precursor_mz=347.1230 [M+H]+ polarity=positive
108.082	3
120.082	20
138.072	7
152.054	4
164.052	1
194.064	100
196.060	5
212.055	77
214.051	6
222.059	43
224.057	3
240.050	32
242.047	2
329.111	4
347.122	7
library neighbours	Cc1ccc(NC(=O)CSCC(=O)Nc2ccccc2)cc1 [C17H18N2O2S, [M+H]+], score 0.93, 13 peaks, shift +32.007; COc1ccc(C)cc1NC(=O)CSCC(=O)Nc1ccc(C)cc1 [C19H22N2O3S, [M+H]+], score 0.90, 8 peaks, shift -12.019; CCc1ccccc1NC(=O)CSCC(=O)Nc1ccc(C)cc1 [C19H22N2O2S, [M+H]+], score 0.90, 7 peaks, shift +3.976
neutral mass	346.1151
formula	C18H19FN2O2S
smiles	c1c(F)ccc(C)c1NC(=O)CSCC(=O)Nc1ccc(C)cc1
instrument	Bruker timsTOF Pro 2
collision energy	20 eV
ccs	187.5
